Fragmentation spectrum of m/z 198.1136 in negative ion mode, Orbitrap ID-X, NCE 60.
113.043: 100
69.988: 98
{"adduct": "[M-H]-", "neutral_mass": "199.1208", "candidate_formulas": "C10H17NO3 (+0.2 ppm)", "formula": "C10H17NO3", "rdbe": "3"}
